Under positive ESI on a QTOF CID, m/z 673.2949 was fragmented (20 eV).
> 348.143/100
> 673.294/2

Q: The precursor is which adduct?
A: [2M+Na]+
Q: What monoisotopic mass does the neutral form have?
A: 325.1525
Q: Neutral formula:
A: C16H23NO6
Q: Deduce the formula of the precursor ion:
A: C32H46N2NaO12+
